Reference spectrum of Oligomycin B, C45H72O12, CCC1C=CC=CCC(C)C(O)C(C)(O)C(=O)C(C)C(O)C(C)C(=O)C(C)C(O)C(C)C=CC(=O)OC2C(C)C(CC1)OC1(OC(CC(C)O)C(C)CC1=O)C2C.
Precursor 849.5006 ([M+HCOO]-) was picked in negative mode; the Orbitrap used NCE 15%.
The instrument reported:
mz=243.1224, rel_int=1000
mz=129.0553, rel_int=857, assignment=C6H9O3-
mz=113.0604, rel_int=850, assignment=C6H9O2-
mz=587.3580, rel_int=715, assignment=C34H51O8-
mz=185.0811, rel_int=311, assignment=C9H13O4-
mz=71.0134, rel_int=247, assignment=C3H3O2-
mz=195.1018, rel_int=234, assignment=C11H15O3-
mz=167.0708, rel_int=193, assignment=C9H11O3-
mz=325.1640, rel_int=112
mz=141.0556, rel_int=93, assignment=C7H9O3-
mz=101.0606, rel_int=88, assignment=C5H9O2-
